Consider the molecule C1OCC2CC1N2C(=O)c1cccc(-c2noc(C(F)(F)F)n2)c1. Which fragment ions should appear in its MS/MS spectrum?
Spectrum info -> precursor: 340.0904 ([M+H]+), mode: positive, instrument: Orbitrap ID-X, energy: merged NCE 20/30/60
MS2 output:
241.022   1.00 = C10H4F3N2O2+ / 340.090   0.30 = C15H13F3N3O3+ / 144.031   0.29 = C8H4N2O+ / 90.033   0.15 = C6H4N+ / 116.037   0.14 = C7H4N2+ / 82.065   0.12 = C5H8N+ / 55.054   0.11 = C4H7+ / 68.994   0.11 = CF3+ / 163.030   0.09 / 83.049   0.08 = C5H7O+ / 211.031   0.05 / 258.048   0.05 = C10H7F3N3O2+ / 75.023   0.03 = C6H3+ / 183.036   0.03 / 57.033   0.03 = C3H5O+ / 63.023   0.02 = C5H3+ / 135.035   0.02 / 145.039   0.02 = C8H5N2O+
